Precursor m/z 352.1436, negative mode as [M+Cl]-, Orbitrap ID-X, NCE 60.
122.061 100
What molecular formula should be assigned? C17H23N3O3. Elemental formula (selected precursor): C17H23ClN3O3-. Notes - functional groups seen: amide; phenol; urea; benzene ring; piperidine. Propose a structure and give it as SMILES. O=C(NCc1cccc(O)c1)NC1CCN(C(=O)C2CC2)CC1.
